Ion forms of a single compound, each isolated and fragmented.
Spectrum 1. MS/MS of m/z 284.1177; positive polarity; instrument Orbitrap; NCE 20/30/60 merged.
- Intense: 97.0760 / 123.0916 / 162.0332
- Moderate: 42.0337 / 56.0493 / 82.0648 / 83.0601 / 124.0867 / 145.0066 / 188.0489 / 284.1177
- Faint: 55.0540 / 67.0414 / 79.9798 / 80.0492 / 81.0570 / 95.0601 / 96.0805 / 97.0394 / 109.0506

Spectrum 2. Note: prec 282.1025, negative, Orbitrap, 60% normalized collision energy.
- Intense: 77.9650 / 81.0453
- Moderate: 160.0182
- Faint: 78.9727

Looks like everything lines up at 283.1104 from 284.1177 as [M+H]+; 283.1098 from 282.1025 as [M-H]- neutral.
1. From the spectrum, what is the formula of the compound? C11H17N5O2S
2. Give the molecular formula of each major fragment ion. from the [M+H]+ precursor, 162.0332 C4H8N3O2S+, 145.0066 C4H5N2O2S+, 123.0916 C7H11N2+, 97.0760 C5H9N2+, 83.0601 C4H7N2+
3. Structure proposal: c1nn(C)c(C)c1C(C)NS(=O)(=O)c1cnn(C)c1
